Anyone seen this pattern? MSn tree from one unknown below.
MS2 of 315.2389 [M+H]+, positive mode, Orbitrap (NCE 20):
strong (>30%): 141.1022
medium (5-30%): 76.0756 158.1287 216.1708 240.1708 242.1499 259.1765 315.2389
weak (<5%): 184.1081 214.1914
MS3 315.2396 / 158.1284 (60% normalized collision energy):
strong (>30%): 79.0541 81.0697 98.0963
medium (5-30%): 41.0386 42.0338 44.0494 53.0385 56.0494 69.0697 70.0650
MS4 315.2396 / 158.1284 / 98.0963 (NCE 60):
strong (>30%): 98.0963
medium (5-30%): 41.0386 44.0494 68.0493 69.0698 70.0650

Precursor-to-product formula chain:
C15H31N4O3+, minus C8H15NO2 gives C7H16N3O+, minus CH4N2O gives C6H12N+
1. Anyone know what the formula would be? C15H30N4O3
2. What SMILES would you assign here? COCCNC(=O)NCC1CCN(C(=O)NC(C)(C)C)CC1
